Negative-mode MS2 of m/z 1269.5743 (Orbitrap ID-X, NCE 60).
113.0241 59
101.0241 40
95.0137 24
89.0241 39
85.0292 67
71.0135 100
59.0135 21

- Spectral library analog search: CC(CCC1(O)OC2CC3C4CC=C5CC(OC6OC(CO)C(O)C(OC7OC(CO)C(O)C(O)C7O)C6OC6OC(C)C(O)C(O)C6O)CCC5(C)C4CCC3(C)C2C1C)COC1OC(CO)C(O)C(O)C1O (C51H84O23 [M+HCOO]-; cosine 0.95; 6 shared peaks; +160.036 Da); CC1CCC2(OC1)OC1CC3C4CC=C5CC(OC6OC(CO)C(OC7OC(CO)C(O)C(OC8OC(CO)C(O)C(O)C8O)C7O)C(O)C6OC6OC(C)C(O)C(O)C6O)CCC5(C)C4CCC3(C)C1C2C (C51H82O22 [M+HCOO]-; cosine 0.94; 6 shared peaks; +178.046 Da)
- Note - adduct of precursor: [M+HCOO]-
- Candidate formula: C57H92O28
- Which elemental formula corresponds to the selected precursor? C58H93O30-
- What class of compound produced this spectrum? Steroidal glycosides
- Natural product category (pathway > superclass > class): Terpenoids > Steroids
- Substructures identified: alcohol, glycoside, steroid-type tetracycle
- Proposed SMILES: CC1OC(OC2C(CO)OC(OC3CCC4(C)C(=CCC5C4CCC4(C)C5CC5OC6(CCC(C)(COC7OC(CO)C(O)C(O)C7O)O6)C(C)C54)C3)C(OC3OC(CO)C(O)C(OC4OC(CO)C(O)C(O)C4O)C3O)C2O)C(O)C(O)C1O
- Reported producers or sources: Avena sativa
